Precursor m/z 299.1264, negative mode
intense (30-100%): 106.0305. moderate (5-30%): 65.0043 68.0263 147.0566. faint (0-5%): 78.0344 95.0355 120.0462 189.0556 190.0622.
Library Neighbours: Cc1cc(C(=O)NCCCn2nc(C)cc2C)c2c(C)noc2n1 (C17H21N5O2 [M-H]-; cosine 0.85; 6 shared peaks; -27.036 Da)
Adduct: [M-H]-
Formula: C14H16N6O2
Precursor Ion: C14H15N6O2-
Fragments: 147.0566 C8H7N2O-, 68.0263 C2H2N3-, 65.0043 C4HO-
Smiles: Cc1cc(C(=O)NCCCn2cncn2)c2c(C)noc2n1
Instrument: Bruker timsTOF Pro 2
Collision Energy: 40 eV
Ccs: 170.1
